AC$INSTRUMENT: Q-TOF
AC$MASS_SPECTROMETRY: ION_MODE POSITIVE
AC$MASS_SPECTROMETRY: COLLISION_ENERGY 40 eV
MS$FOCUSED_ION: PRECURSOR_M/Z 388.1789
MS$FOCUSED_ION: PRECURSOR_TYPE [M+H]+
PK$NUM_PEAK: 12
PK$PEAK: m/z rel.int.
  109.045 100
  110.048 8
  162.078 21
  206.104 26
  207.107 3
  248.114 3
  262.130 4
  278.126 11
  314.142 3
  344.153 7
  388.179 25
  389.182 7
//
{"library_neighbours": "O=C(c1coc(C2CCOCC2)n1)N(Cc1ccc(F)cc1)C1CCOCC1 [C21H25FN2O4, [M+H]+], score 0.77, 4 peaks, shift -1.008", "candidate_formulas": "C19H22FN5O3 (+2.5 ppm), C15H26F4N3O2P (+4.5 ppm), C14H25N7O4S (+7.1 ppm); 82 CHNOPSFCl formulas within 10 ppm", "formula": "C19H22FN5O3", "precursor_ion": "C19H23FN5O3+", "fragments": "206.104 C9H12N5O+, 162.078 C7H8N5+, 109.045 C7H6F+", "name": "1-[(2-fluorophenyl)methoxy]-3-[6-(morpholin-4-yl)-9H-purin-9-yl]propan-2-ol", "smiles": "OC(COCc1ccccc1F)Cn1cnc2c(N3CCOCC3)ncnc21"}
